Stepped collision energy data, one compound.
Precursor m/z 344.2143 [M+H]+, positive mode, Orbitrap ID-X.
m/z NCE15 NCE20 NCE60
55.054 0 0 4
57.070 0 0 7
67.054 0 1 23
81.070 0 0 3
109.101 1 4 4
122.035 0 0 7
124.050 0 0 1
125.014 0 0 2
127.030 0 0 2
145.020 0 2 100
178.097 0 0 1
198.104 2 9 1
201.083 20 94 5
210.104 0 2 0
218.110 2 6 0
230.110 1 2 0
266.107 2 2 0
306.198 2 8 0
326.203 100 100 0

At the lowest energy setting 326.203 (C17H26F2N3O+) is the base peak; at the highest, 145.020 (C5H3F2N2O+) is.
1. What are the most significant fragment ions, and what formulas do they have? 326.203 C17H26F2N3O+, 201.083 C9H11F2N2O+, 145.020 C5H3F2N2O+, 67.054 C5H7+
2. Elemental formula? C17H27F2N3O2
3. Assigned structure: CC(C)Cn1ncc(C(=O)NCC2(O)CCCCCC2)c1C(F)F
